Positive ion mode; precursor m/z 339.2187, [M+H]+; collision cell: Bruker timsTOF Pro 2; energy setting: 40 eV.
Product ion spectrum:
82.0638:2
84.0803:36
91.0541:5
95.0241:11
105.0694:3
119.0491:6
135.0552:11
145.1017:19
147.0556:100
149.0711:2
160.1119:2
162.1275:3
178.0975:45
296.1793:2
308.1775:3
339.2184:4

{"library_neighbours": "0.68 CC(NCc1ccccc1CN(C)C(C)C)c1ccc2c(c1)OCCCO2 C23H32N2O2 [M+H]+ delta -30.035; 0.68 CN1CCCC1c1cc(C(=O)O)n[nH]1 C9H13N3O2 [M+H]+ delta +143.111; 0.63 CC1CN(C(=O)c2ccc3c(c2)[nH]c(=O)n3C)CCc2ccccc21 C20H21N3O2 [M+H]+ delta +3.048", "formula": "C20H26N4O", "fragments": "178.0975 C9H12N3O+; 147.0556 C8H7N2O+; 84.0803 C5H10N+", "groups": "amide; tertiary amine; benzene ring; pyrrolidine; pyrazole", "smiles": "Cc1ccccc1C1CCN(C(=O)c2cc(C3CCCN3C)n[nH]2)C1"}
